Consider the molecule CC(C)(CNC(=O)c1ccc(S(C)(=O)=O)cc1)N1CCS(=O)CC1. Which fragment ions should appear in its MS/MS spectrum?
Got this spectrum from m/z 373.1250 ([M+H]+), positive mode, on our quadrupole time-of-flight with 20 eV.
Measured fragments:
  120.049 → 225 "C4H10NOS+"
  183.012 → 88 "C8H7O3S+"
  254.085 → 974 "C12H16NO3S+"
  256.083 → 77
  373.126 → 999 "C16H25N2O4S2+"
Collision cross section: 194.9
